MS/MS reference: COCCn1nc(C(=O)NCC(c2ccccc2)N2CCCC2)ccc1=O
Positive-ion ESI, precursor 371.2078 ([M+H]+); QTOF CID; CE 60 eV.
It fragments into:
mz: 72.081 i: 7 assignment: C4H10N+ | mz: 77.039 i: 14 assignment: C6H5+ | mz: 79.018 i: 4 |
mz: 80.013 i: 10 assignment: C4H2NO+ | mz: 91.055 i: 34 assignment: C7H7+ | mz: 93.045 i: 4 assignment: C5H5N2+ |
mz: 95.024 i: 4 assignment: C4H3N2O+ | mz: 96.045 i: 4 | mz: 101.039 i: 5 assignment: C8H5+ |
mz: 103.055 i: 72 assignment: C8H7+ | mz: 117.058 i: 10 assignment: C8H7N+ | mz: 118.066 i: 65 assignment: C8H8N+ |
mz: 121.040 i: 5 assignment: C6H5N2O+ | mz: 123.020 i: 7 assignment: C5H3N2O2+ | mz: 123.056 i: 15 assignment: C6H7N2O+ |
mz: 128.050 i: 100 assignment: C9H6N+ | mz: 146.060 i: 8 assignment: C9H8NO+ | mz: 151.050 i: 53 assignment: C7H7N2O2+ |
mz: 181.061 i: 10 assignment: C8H9N2O3+ | mz: 268.109 i: 10 assignment: C15H14N3O2+
Ion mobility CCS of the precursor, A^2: 191.6
